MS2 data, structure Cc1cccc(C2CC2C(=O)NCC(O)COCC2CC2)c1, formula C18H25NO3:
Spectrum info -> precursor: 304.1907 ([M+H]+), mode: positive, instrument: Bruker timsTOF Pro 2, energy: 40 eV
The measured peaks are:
HIGH: m/z 141.0704 / 131.0859 / 144.0576 / 159.0812
MID: m/z 115.0544 / 91.0545 / 116.0620 / 129.0701 / 169.0761
LOW: m/z 105.0703 / 92.0707 / 171.0811 / 143.0859 / 128.0623 / 146.1179
Ion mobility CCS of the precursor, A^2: 182.8
